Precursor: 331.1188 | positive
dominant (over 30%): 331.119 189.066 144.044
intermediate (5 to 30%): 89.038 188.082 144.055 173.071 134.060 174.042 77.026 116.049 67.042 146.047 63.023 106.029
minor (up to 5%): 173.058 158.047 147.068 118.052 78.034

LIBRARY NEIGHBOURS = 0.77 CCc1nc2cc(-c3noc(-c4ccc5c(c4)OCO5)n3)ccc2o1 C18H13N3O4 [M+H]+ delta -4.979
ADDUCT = [M+H]+
FORMULA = C19H14N4O2
FRAGMENTS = 188.082 C10H10N3O+; 144.055 C8H6N3+; 144.044 C9H6NO+
SMILES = CCc1nc2cc(-c3noc(-c4cccc5[nH]ccc45)n3)ccc2o1
INSTRUMENT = Orbitrap ID-X, MSn scans merged into one pseudo-MS2
COLLISION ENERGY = merged NCE 20/40/60
